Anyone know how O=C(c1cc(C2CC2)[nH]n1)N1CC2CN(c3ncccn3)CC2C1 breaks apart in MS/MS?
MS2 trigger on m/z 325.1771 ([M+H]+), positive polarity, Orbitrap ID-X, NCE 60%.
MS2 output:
+++ (30-100%) at m/z 153.0657 191.1289.
++ (5-30%) at m/z 44.0494 53.0021 77.0384 95.0489 105.0445 122.0711 135.0551 146.0711.
+ (0-5%) at m/z 53.0385 68.0493 79.0540 96.0806 108.0554 148.0867.
